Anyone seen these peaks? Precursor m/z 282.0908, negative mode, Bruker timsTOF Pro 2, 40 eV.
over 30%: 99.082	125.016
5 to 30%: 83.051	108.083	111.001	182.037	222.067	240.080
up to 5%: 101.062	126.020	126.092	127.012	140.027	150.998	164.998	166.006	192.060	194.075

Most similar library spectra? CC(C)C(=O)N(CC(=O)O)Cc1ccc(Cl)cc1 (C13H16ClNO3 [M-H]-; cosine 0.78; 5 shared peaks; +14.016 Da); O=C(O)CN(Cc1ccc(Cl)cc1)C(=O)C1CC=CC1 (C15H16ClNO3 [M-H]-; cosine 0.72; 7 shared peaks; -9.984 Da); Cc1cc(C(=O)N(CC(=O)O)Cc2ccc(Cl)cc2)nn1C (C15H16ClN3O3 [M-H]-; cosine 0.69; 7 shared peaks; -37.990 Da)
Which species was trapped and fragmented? [M-H]-
Candidate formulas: C14H18ClNO3 (+2.0 ppm), C10H11F2N7O (-4.4 ppm), C12H14FN3O4 (+4.4 ppm); 30 CHNOPSFCl formulas within 10 ppm
What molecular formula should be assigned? C14H18ClNO3
Main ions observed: 240.080 C12H15ClNO2-, 222.067 C12H13ClNO-, 182.037 C9H9ClNO-, 125.016 C7H6Cl-, 111.001 C6H4Cl-, 108.083 C7H10N-, 99.082 C6H11O-, 83.051 C5H7O-
Groups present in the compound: carboxylic acid; amide; benzene ring; aryl chloride
Known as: 2-{N-[(4-chlorophenyl)methyl]acetamido}-3-methylbutanoic acid
Which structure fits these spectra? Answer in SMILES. CC(=O)N(Cc1ccc(Cl)cc1)C(C(=O)O)C(C)C
